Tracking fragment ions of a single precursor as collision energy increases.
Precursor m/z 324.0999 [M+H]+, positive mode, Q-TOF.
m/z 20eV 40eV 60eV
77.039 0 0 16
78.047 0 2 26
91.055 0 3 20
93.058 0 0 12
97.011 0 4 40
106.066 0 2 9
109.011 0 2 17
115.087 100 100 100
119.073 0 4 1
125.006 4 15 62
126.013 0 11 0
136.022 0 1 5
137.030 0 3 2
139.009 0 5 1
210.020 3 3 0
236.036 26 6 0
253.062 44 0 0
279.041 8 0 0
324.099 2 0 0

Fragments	253.062 C9H12F3N2OS+; 236.036 C9H9F3NOS+; 115.087 C5H11N2O+
Formula	C12H16F3N3O2S
Smiles	CCNC(=O)NCCN=S(=O)(c1ccccc1)C(F)(F)F
